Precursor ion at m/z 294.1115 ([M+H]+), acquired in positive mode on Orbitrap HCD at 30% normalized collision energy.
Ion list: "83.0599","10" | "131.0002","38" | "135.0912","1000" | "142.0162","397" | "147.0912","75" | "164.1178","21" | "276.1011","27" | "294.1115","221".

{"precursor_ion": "C13H17ClN5O+", "fragments": "147.0912 C9H11N2+; 142.0162 C5H5ClN3+; 135.0912 C8H11N2+", "formula": "C13H16ClN5O", "rdbe": "8", "smiles": "c1(C2(O)CCN(c3ncncc3Cl)CC2)ccnn1C"}
